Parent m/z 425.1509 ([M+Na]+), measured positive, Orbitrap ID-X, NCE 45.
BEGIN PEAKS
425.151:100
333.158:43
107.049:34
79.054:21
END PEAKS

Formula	C21H26N2O4S
Groups	amide; aniline nitrogen; sulfonamide; benzene ring
Smiles	C(C)CCOc1ccc(C(=O)Nc2cc(N3CCCS3(=O)=O)ccc2C)cc1
